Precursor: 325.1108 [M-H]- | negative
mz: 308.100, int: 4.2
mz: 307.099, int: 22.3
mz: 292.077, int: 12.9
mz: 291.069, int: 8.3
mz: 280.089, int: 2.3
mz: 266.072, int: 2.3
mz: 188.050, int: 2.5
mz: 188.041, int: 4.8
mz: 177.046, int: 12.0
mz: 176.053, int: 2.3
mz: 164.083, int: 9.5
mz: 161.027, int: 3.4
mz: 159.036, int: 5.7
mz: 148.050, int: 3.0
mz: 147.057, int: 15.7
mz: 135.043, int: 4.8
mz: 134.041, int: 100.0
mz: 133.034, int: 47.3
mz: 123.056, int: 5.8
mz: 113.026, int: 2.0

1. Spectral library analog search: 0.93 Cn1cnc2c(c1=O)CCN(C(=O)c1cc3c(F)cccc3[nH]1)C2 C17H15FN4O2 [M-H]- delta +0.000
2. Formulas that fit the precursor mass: C17H15FN4O2 (+0.5 ppm), C11H20ClF5N2O (-1.1 ppm), C20H14N4O (+4.0 ppm), C13H23FO6S (-5.7 ppm), C14H19FN4O2S (-9.8 ppm); 54 CHNOPSFCl formulas within 10 ppm
3. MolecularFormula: C17H15FN4O2
4. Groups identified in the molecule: amide, benzene ring, indole, pyrimidine, aryl fluoride
5. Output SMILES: Cn1cnc2c(c1=O)CCN(C(=O)c1cc3cc(F)ccc3[nH]1)C2
6. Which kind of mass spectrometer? Bruker timsTOF Pro 2
7. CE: 40 eV
8. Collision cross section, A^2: 180.9
